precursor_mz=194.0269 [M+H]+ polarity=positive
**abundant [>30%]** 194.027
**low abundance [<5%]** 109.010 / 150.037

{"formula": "C9H7NO2S", "smiles": "O=C(O)c1ccc2nc(C)sc2c1", "instrument": "Orbitrap ID-X", "collision_energy": "20% (normalized)"}
